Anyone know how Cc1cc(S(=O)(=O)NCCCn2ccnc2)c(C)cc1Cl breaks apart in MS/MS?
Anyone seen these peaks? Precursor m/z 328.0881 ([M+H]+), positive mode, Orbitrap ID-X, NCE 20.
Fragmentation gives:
strong (>30%): 328.0882
medium (5-30%): 202.9930 232.0196 260.0509
weak (<5%): 69.0446
